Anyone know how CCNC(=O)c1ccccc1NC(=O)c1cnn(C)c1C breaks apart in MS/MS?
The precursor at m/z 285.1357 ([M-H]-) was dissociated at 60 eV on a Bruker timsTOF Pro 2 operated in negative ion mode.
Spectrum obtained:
LARGE (>30%):
80.037 92.051 95.062
MEDIUM (5-30%):
93.046 183.042
SMALL (<5%):
90.035 117.046
CCS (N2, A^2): 170.1
